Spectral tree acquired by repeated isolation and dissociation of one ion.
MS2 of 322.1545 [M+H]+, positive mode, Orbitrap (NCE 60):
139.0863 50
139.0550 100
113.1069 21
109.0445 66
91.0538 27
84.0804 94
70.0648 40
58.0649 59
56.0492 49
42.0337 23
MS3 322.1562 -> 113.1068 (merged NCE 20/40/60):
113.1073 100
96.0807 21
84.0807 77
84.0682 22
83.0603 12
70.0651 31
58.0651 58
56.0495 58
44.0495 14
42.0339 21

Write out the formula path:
C16H21FN3O3+ -(C10H8FNO3)-> C6H13N2+
Neutral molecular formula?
C16H20FN3O3
Q: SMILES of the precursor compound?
C1(N2CCN(C(=O)NCc3cc(F)cc(OC)c3)CC2=O)CC1
Name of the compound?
4-cyclopropyl-N-[(3-fluoro-5-methoxyphenyl)methyl]-3-oxopiperazine-1-carboxamide
